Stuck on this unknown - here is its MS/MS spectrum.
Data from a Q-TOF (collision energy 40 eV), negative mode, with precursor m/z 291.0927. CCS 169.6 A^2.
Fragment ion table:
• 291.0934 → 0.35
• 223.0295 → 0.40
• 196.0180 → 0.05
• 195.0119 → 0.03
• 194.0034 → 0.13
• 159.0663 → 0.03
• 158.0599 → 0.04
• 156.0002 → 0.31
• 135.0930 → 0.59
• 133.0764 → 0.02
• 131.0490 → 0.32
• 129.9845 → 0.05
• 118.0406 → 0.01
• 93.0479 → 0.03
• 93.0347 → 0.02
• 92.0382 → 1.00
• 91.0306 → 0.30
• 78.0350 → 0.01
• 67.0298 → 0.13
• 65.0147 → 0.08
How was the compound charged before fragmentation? [M-H]-. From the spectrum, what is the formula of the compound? C13H16N4O2S. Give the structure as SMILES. O=S(=O)(Nc1cccnc1)c1cnn(C2CCCC2)c1.
